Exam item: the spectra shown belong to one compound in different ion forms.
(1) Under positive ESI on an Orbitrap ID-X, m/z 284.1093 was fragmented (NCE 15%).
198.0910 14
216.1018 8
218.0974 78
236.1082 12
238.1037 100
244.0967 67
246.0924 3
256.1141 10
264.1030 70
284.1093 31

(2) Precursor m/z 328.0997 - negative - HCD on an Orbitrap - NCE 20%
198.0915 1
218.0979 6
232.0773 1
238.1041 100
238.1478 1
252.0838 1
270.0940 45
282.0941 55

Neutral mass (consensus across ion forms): 283.1020 from 284.1093 as [M+H]+; 283.1015 from 328.0997 as [M+HCOO]-
Formula: C14H15F2NO3
Fragments: from the [M+HCOO]- precursor, 282.0941 C14H14F2NO3-; 270.0940 C13H14F2NO3-; 238.1041 C13H14F2NO-; 218.0979 C13H13FNO-
Smiles: CC(F)(F)C1(C(=O)Nc2cccc(CC(=O)O)c2)CC1
